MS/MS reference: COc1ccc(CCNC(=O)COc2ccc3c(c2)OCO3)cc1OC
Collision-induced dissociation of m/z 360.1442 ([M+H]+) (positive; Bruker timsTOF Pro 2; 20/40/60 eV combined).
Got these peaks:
intense (above 30% of base peak)	165.092 [C10H13O2+]
moderate (5-30%)	150.068 [C9H10O2+] 360.144 [C19H22NO6+] 151.040 [C8H7O3+] 138.032 164.083 [C10H12O2+] 134.073 [C9H10O+] 105.071 [C8H9+] 135.045 [C8H7O2+] 121.065 [C8H9O+] 194.118 [C11H16NO2+] 137.024 [C7H5O3+] 103.055 [C8H7+] 149.060 [C9H9O2+] 91.055 [C7H7+] 77.039 [C6H5+]
Ion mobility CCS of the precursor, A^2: 188.5
